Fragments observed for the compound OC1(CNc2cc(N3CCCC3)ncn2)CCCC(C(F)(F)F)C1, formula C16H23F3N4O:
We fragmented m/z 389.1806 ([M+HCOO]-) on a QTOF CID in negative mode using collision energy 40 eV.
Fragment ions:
Large (above 30% of base peak): 305.159 323.172 | Medium (5-30%): 145.049 163.098 163.100 184.063 283.172 305.154
CCS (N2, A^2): 192.0
